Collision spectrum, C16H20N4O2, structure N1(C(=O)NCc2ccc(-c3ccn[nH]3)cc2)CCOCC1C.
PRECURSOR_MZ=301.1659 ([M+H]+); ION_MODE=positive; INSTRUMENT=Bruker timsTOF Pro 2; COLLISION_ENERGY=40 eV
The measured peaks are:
157.0768 100
145.0766 10
129.0695 8
128.0623 12
127.0549 5
102.0919 5
70.0291 3
